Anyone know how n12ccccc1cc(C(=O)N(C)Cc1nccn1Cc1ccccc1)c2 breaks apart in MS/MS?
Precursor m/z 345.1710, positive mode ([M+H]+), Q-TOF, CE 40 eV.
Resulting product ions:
- +++ (above 30% of base peak): 91.055; 144.045
- ++ (5-30%): 116.050
- + (below 5%): 89.039; 171.092; 234.091
